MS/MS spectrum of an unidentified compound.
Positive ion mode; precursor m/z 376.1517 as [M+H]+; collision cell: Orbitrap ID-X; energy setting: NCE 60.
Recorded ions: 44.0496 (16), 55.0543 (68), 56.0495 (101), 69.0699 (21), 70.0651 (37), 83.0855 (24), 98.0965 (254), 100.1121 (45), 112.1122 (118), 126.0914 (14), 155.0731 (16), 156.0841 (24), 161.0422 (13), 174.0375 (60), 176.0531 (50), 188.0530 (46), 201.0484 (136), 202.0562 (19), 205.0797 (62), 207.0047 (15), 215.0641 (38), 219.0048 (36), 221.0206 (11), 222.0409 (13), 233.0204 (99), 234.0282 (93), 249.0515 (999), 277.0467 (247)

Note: [M+H]+ assumed; M = 376.1517 - 1.0073 = 375.1444 Da.
My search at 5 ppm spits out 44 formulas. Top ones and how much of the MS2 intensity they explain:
C13H24F3N3O4S +1.2 ppm, 92%
C19H25N3OS2 +1.4 ppm, 100%
C11H21N9O4S +1.9 ppm, 95%
C18H27ClFNO2S +2.4 ppm, 95%
C9H23F2N9OS2 +2.4 ppm, 94%
Result: C19H25N3OS2 explains the most MS/MS signal at +1.4 ppm, RDBE 9.
Explaining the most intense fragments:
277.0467 C13H13N2OS2+, loss of C6H13N
249.0515 C12H13N2S2+, loss of C7H13NO
234.0282 C11H10N2S2+, loss of C8H16NO
233.0204 C11H9N2S2+, loss of C8H17NO
201.0484 C11H9N2S+, loss of C8H17NOS
112.1122 C7H14N+, loss of C12H12N2OS2
98.0965 C6H12N+, loss of C13H14N2OS2
56.0495 C3H6N+, loss of C16H20N2OS2
55.0543 C4H7+, loss of C15H19N3OS2
Suggested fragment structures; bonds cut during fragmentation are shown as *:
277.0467 *C(=O)CSc1ncnc2sc3c(c12)CCC(C)C3
249.0515 *CSc1ncnc2sc3c(c12)CCC(C)C3
234.0282 *Sc1ncnc2sc3c(c12)CCC(C)C3
233.0204 *Sc1ncnc2sc3c(c12)CCC(C)C3
Structure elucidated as CC1CCN(C(=O)CSc2ncnc3sc4c(c23)CCC(C)C4)CC1; its formula is C19H25N3OS2.
